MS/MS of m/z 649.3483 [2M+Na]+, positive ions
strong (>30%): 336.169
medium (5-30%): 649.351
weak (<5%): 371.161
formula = C18H23N3O2
fragments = 336.169 C18H23N3NaO2+
instrument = Bruker timsTOF Pro 2
collision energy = 20 eV
ccs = 251.3
